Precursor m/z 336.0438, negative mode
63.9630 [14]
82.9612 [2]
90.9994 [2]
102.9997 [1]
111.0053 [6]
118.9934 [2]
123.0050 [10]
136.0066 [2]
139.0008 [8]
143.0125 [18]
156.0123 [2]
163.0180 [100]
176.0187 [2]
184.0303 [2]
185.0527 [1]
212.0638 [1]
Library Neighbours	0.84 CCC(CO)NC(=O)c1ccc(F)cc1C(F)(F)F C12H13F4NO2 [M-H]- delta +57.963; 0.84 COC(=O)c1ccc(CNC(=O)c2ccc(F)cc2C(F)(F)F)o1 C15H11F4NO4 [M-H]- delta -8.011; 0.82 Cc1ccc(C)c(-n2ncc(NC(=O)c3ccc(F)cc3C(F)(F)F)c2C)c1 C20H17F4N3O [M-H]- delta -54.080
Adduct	[M-H]-
Neutral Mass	337.0508
Candidate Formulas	C12H11F4N3O2S (+0.8 ppm), C9H18ClF2N3O2S2 (+4.1 ppm), C12H9ClFN7O2 (+6.1 ppm), C14H18ClF2NS2 (-7.9 ppm); 101 CHNOPSFCl formulas within 10 ppm
Formula	C12H11F4N3O2S
Smiles	CCn1cc(NS(=O)(=O)c2ccc(F)cc2C(F)(F)F)cn1
Instrument	Bruker timsTOF Pro 2
Collision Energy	60 eV
Ccs	164.3
